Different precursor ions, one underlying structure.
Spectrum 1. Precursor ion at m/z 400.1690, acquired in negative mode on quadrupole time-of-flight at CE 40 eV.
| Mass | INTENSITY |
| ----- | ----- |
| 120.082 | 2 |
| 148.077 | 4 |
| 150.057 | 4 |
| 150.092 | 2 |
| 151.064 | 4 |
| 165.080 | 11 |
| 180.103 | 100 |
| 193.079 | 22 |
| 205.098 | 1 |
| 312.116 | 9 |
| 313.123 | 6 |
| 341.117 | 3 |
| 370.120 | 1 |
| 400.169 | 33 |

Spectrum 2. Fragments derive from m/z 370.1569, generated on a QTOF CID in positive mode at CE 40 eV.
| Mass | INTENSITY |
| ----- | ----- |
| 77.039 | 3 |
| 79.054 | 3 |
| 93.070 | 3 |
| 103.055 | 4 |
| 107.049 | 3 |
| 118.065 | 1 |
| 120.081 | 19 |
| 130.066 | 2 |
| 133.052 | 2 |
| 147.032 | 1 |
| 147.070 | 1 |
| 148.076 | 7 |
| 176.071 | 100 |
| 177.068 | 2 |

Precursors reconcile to 401.1763 from 400.1690 as [M-H]-; 401.1758 from 370.1569 as [M+H-CH3OH]+.
1. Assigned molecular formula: C21H24FN3O4
2. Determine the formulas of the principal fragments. from the [M-H]- precursor, 312.116 C17H15FN3O2-; 193.079 C10H10FN2O-; 180.103 C10H14NO2-; 165.080 C9H11NO2-; 151.064 C8H9NO2-
3. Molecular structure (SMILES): CCCc1c(C(=O)Nc2ccc(F)c(N3CCCC3=O)c2)[nH]c(C)c1C(=O)OC
